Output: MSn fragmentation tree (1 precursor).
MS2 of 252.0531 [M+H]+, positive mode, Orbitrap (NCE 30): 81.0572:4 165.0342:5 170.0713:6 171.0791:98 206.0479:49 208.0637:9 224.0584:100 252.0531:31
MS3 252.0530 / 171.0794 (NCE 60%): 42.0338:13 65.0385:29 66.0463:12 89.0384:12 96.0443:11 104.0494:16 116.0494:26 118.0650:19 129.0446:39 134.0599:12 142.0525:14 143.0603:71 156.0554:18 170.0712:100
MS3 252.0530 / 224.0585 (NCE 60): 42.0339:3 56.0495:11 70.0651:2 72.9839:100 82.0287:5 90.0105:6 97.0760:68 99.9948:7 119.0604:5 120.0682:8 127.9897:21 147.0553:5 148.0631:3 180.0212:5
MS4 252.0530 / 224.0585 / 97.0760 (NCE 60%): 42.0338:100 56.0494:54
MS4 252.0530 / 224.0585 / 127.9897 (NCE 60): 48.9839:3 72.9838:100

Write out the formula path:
C11H11ClN3O2+, minus CH2ClO2 gives C10H9N3+
C11H11ClN3O2+, minus CO gives C10H11ClN3O+, minus C5H2ClNO gives C5H9N2+
C11H11ClN3O2+, minus CO gives C10H11ClN3O+, minus C5H8N2 gives C5H3ClNO+
Which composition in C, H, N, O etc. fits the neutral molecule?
C11H10ClN3O2
Annotation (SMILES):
Cc1cc(C)n(-c2ccc(Cl)c(C(=O)O)n2)n1
